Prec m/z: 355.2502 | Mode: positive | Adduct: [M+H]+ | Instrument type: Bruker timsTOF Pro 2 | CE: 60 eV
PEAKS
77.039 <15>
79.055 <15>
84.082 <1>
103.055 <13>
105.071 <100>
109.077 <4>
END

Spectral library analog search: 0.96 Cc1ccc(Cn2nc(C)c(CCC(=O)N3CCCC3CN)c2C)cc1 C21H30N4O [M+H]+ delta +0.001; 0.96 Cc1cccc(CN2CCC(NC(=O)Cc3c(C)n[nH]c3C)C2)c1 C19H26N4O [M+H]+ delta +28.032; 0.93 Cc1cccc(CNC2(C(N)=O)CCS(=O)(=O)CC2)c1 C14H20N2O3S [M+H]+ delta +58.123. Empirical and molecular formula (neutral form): C21H30N4O. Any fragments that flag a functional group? 77.039 = phenyl. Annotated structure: C(N)C1CCN(C(=O)CCc2c(C)nn(Cc3ccc(C)cc3)c2C)C1.
